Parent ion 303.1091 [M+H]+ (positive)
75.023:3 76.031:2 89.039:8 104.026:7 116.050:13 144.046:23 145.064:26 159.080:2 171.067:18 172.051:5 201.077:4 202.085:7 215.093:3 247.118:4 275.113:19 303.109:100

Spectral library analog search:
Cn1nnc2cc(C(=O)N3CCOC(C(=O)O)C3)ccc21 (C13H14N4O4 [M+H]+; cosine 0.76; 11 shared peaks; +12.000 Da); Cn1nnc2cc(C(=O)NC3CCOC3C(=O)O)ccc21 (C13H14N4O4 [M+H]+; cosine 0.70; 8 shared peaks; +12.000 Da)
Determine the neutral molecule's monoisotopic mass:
302.1015
Formula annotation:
C14H14N4O4
Formula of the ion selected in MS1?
C14H15N4O4+
Formula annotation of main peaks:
275.113 C13H15N4O3+; 171.067 C9H7N4+; 145.064 C10H9O+; 144.046 C9H6NO+; 116.050 C8H6N+
Identify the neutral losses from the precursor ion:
CO (carbon monoxide) to 275.113
Common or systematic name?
4-[4-(1H-1,2,3-triazol-1-yl)benzoyl]morpholine-2-carboxylic acid
Proposed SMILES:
O=C(O)C1CN(C(=O)c2ccc(-n3ccnn3)cc2)CCO1
Which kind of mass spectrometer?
Bruker timsTOF Pro 2
Collision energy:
20/40/60 eV combined
Collision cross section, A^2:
177.0
